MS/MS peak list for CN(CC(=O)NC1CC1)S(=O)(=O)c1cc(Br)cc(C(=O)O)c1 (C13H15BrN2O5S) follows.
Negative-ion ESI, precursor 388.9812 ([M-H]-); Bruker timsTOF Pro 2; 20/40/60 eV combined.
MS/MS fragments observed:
strong (>30%): 78.920 [Br-] 218.912 [C6H4BrO2S-] 281.030
medium (5-30%): 154.949 [C6H4Br-] 209.992 344.991 [C12H14BrN2O3S-] 388.980 [C13H14BrN2O5S-]
CCS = 262.2
